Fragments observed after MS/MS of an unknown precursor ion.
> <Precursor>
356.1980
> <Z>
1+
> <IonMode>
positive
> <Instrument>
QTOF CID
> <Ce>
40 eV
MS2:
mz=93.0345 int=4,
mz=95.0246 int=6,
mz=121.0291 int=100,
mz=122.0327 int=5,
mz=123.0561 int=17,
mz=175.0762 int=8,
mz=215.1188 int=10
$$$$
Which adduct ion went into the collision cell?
[M+H]+
Determine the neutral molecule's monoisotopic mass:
355.1896
What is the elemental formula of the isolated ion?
C20H26N3O3+
Label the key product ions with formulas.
175.0762 C11H11O2+, 123.0561 C6H7N2O+, 121.0291 C7H5O2+, 95.0246 C4H3N2O+, 93.0345 C6H5O+
m/z 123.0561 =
C6H7N2O+
What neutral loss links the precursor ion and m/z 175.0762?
C9H15N3O
Candidate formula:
C20H25N3O3
Calculate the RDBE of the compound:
10
Which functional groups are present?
amide; benzene ring; morpholine; pyrazole
Structure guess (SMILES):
CCn1cc(C2CN(C(=O)c3ccc(OCC4CC4)cc3)CCO2)cn1
